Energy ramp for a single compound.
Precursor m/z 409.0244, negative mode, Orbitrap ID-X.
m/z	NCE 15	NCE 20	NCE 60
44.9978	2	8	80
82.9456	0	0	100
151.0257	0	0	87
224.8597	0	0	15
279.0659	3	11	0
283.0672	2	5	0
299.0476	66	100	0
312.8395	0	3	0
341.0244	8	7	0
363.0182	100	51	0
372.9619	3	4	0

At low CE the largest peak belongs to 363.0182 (C12H19Cl4N2O2-); by high CE, 82.9456 (CHCl2-) is largest.
Precursor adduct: [M+HCOO]-. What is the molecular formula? C12H20Cl4N2O2. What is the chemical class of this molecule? Organic acids and derivatives > Carboxylic acids and derivatives > Carboxylic acid derivatives. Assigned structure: O=C(NCCCCCCCCNC(=O)C(Cl)Cl)C(Cl)Cl.
